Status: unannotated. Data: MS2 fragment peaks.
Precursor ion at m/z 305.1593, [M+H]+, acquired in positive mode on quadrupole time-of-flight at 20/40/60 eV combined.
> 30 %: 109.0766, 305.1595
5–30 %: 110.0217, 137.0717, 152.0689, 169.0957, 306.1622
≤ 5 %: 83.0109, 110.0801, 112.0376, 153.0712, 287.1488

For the [M+H]+ case the neutral comes to 305.1593 - 1.0073 = 304.1520 Da.
Candidates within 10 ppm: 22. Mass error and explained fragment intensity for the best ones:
C9H21N8O2P -1.6 ppm, 89%
C13H19F3N4O +3.0 ppm, 91%
C11H16N10O +3.8 ppm, 88%
Fragment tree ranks C13H19F3N4O first (+3.0 ppm, RDBE 5).
Fragment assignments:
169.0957 C6H12F3N2+, loss of C7H8N2O
152.0689 C6H9F3N+, loss of C7H11N3O
137.0717 C7H9N2O+, loss of C6H11F3N2
110.0217 C3H3F3N+, loss of C10H17N3O
109.0766 C6H9N2+, loss of C7H11F3N2O
Taken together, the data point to Cc1n[nH]c(C)c1CC(=O)NC1CCN(CC(F)(F)F)C1 (C13H19F3N4O).
Stereochemistry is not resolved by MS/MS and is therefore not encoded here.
